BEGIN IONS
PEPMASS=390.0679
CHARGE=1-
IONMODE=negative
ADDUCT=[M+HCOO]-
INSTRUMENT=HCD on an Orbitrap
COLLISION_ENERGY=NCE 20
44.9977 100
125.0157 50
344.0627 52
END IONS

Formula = C17H16ClN3OS
Neutral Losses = CH2O2 (formic acid from the adduct) to 344.0627
Smiles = Cn1nc(-c2cccs2)cc1CNC(=O)Cc1ccccc1Cl
